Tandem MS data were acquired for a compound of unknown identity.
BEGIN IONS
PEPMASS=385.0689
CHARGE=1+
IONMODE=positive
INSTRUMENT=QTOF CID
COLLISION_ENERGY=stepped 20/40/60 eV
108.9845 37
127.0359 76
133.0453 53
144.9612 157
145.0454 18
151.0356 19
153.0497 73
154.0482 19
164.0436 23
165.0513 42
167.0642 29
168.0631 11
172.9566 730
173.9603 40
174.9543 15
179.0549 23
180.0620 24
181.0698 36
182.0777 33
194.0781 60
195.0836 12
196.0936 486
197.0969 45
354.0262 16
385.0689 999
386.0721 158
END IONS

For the [M+H]+ case the neutral comes to 385.0689 - 1.0073 = 384.0616 Da.
Formula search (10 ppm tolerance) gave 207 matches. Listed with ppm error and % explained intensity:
C12H14F2N2O10 -0.1 ppm, 87%
C13H13ClF4N4O3 +1.0 ppm, 87%
C12H22ClN4O2PS2 +1.5 ppm, 90%
C18H16Cl2F2N2O +2.2 ppm, 87%
Tie-break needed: C18H16Cl2F2N2O = C12H22ClN4O2PS2 on fragment coverage. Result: C18H16Cl2F2N2O (+2.2 ppm, RDBE 10).
Annotated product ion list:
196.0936 C11H12F2N+, loss of C7H5Cl2NO
172.9566 C7H3Cl2O+, loss of C11H14F2N2
153.0497 C9H7F2+, loss of C9H10Cl2N2O
144.9612 C6H3Cl2+, loss of C12H14F2N2O
127.0359 C7H5F2+, loss of C11H12Cl2N2O
Interpreted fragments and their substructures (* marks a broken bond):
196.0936 *C1CCN(C)C1c1ccc(F)c(F)c1
172.9566 *C(=O)c1ccc(Cl)cc1Cl
144.9612 *c1ccc(Cl)cc1Cl
127.0359 *C(*)c1ccc(F)c(F)c1
Identified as N1(C)CCC(NC(=O)c2ccc(Cl)cc2Cl)C1c1ccc(F)c(F)c1 (molecular formula C18H16Cl2F2N2O).
